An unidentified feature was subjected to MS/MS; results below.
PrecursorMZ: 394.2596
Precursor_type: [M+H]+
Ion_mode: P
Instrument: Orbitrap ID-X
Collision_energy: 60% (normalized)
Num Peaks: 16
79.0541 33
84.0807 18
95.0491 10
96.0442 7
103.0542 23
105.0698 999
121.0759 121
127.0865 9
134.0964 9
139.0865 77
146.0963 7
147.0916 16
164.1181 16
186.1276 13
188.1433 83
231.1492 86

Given [M+H]+, one obtains M = 394.2596 - 1.0073 = 393.2523 Da.
Filtering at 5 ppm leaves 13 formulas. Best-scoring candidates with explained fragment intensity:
C23H39NS2 -0.2 ppm, 78%
C23H31N5O -1.4 ppm, 100%
C22H35NO5 +2.0 ppm, 79%
C20H32FN5O2 -4.3 ppm, 100%
Tied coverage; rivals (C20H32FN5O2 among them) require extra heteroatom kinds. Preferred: C23H31N5O, -1.4 ppm, RDBE 11.
Sub-formulas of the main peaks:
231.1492 C14H19N2O+, loss of C9H13N3
188.1433 C13H18N+, loss of C10H14N4O
139.0865 C7H11N2O+, loss of C16H21N3
121.0759 C7H9N2+, loss of C16H23N3O
105.0698 C8H9+, loss of C15H23N5O
79.0541 C6H7+, loss of C17H25N5O
These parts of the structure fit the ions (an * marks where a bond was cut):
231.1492 *C(=O)NC1CCN(CCc2ccccc2)CC1
188.1433 *C1CCN(CCc2ccccc2)CC1
139.0865 *CN1CCC(NC(*)=O)CC1
105.0698 *CCc1ccccc1
So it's O=C(NC1CCN(CCc2ccccc2)CC1)N1CCN(c2ccccn2)CC1, which fits C23H31N5O.
